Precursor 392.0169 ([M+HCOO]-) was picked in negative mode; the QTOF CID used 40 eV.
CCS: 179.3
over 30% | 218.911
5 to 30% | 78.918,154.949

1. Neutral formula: C13H18BrNO3S
2. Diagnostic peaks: 78.918 = bromide
3. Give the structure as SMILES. CC(C)CNC(=O)CCS(=O)(=O)c1cccc(Br)c1
4. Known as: 3-(3-bromobenzenesulfonyl)-N-(2-methylpropyl)propanamide
